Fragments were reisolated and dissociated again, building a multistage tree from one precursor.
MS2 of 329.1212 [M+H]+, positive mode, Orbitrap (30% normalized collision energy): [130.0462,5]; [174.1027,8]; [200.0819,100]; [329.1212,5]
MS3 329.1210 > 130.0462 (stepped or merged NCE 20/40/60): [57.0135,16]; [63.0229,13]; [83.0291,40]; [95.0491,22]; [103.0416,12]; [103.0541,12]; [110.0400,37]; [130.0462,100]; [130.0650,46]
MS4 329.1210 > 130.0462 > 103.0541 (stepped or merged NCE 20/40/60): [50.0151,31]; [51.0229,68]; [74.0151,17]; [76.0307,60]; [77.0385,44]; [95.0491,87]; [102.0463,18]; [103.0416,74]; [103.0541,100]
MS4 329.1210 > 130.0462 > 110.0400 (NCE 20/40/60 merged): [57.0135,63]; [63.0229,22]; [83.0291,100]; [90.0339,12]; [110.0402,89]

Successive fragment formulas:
C17H15F2N4O+ -(C11H9N3O)-> C6H6F2N+ -(FH)-> C6H5FN+
So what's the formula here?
C17H14F2N4O
Give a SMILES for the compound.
Cn1ncc(NC(=O)Nc2ccc(F)cc2F)c1-c1ccccc1
